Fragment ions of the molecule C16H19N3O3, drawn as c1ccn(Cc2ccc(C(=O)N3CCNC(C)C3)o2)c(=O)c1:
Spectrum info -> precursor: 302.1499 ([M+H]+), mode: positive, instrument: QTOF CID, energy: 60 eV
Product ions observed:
M/Z | 97.0763 | 81.0338 | 108.0447 | 80.0498 | 99.0920 | 82.0532 | 98.0838 | 109.0288
abundance | 100 | 100 | 30 | 24 | 18 | 17 | 16 | 15
annotation | C5H9N2+ | C5H5O+ | C6H6NO+ | C5H6N+ | C5H11N2+ | C4H6N2+ | C5H10N2+ | C6H5O2+
Ion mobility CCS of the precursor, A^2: 165.0
